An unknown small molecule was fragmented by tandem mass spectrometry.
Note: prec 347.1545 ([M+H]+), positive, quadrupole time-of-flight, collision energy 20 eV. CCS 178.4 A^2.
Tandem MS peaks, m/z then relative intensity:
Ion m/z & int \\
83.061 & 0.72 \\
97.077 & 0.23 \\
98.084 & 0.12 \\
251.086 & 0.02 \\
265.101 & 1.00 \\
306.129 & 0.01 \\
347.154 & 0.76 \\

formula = C17H22N4O2S
smiles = C1CN(C)C(c2nccn2C)CN1S(=O)(=O)c1ccc(C=C)cc1
